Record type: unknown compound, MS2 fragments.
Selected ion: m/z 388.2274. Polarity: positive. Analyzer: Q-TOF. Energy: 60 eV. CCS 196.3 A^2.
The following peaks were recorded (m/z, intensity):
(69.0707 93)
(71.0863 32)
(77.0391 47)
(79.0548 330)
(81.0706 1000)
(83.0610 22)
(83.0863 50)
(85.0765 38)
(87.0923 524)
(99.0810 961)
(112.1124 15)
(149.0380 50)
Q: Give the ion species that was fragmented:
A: [M+H]+
Q: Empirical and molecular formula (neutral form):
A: C18H33N3O4S
Q: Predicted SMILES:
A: C1CN(S(=O)(=O)N(C)C2CCCCC2)CCN1C(=O)C1CC(C)CCO1
